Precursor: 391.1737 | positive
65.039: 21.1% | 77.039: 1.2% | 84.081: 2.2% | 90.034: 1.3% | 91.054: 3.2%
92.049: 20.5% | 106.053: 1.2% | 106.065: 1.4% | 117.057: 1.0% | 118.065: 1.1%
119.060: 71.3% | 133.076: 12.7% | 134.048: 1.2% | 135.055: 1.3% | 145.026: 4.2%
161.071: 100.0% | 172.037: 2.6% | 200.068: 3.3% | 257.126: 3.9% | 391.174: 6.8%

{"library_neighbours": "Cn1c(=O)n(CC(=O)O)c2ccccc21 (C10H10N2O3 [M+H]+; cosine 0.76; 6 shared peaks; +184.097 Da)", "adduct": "[M+H]+", "formula": "C20H21F3N4O", "fragments": "161.071 C9H9N2O+, 133.076 C8H9N2+, 119.060 C7H7N2+, 92.049 C6H6N+, 65.039 C5H5+", "class": "Diazinanes / Piperazines", "groups": "tertiary amine, aniline nitrogen, benzene ring, piperazine, imidazole, trifluoromethyl", "smiles": "O=c1[nH]c2ccccc2n1CCN1CCN(c2cccc(C(F)(F)F)c2)CC1", "name": "Flibanserin", "instrument": "Orbitrap ID-X, MSn scans merged into one pseudo-MS2", "collision_energy": "stepped or merged NCE 20/40/45/60"}
